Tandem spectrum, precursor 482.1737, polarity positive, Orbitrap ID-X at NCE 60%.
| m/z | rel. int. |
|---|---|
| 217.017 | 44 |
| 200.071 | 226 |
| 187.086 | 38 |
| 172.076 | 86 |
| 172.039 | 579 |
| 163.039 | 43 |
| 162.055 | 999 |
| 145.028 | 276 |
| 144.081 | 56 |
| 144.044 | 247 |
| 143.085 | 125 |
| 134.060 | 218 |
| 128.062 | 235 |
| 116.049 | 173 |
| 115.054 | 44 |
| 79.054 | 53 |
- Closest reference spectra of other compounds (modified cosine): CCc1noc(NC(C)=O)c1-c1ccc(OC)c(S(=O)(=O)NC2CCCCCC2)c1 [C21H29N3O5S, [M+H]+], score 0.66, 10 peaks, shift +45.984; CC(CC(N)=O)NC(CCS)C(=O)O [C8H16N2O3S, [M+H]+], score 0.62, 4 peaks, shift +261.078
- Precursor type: [M+H]+
- Formula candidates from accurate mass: C25H27N3O5S (-1.5 ppm), C14H33Cl2N7O5S (+4.8 ppm), C27H29Cl2N3O (-4.9 ppm); 153 CHNOPSFCl formulas within 5 ppm
- From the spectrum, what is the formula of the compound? C25H27N3O5S
- The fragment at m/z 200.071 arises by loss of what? C13H18N2O3S
- What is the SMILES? CCc1noc(NC(C)=O)c1-c1ccc(OC)c(S(=O)(=O)N2CC=C(c3ccccc3)CC2)c1
- Compound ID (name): N-(3-ETHYL-4-{4-METHOXY-3-[(4-PHENYL-1,2,3,6-TETRAHYDROPYRIDIN-1-YL)SULFONYL]PHENYL}-1,2-OXAZOL-5-YL)ACETAMIDE
